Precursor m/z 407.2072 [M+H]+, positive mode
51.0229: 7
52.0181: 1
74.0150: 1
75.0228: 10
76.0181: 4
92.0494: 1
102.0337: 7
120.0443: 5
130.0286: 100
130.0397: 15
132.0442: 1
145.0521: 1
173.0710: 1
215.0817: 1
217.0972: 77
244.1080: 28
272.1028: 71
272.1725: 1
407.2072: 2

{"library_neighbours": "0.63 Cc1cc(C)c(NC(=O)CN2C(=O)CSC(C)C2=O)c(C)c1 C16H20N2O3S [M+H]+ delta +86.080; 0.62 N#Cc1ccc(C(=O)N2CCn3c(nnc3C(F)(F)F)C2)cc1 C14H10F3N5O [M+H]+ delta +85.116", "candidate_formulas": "C11H26F4N10S (+0.1 ppm), C21H28F2N4S (-0.9 ppm), C23H26N4O3 (-1.4 ppm), C18H35ClN4S2 (+1.9 ppm), C22H30O7 (+1.9 ppm); 50 CHNOPSFCl formulas within 5 ppm", "formula": "C23H26N4O3", "precursor_ion": "C23H27N4O3+", "groups": "amide, benzene ring, morpholine", "smiles": "c1(NC(=O)Cn2nc(N3CCOCC3)c3ccccc3c2=O)c(C)cccc1CC", "name": "N-(2-ETHYL-6-METHYLPHENYL)-2-[4-(MORPHOLIN-4-YL)-1-OXO-1,2-DIHYDROPHTHALAZIN-2-YL]ACETAMIDE", "instrument": "Orbitrap ID-X, MSn scans merged into one pseudo-MS2", "collision_energy": "NCE 15/20/40/60 merged"}
